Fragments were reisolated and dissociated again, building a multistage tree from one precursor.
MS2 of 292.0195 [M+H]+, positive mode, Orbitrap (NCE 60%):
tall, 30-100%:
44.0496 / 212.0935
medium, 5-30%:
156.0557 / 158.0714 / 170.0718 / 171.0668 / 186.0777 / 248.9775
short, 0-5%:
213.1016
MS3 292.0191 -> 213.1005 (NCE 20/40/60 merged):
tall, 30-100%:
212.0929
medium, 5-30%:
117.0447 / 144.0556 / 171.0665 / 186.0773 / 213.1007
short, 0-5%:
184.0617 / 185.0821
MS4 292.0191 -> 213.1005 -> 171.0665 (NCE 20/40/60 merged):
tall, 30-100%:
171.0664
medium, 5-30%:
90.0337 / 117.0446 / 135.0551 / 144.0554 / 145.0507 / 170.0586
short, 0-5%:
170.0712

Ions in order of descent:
C11H11BrN5+ -(Br)-> C11H11N5+ -(C2H4N)-> C9H7N4+
- Top-ranked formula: C11H10BrN5
- Name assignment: brimonidine
- Translate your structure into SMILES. Brc1c(NC2=NCCN2)ccc2nccnc12
